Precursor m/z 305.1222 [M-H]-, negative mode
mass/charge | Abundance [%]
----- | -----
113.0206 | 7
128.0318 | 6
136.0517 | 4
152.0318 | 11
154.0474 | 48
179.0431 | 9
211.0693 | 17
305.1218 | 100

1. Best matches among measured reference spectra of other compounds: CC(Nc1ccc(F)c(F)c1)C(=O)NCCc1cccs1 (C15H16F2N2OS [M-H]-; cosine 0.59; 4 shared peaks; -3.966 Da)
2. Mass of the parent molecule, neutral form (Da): 306.1292
3. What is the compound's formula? C15H16F2N4O
4. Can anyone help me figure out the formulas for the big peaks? 211.0693 C10H9F2N2O-; 154.0474 C8H6F2N-; 152.0318 C8H4F2N-
5. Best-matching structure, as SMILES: O=C(c1cc[nH]n1)N1CCCN(c2ccc(F)c(F)c2)CC1
6. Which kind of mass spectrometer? Bruker timsTOF Pro 2
7. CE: 20/40/60 eV combined
8. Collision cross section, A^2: 169.6
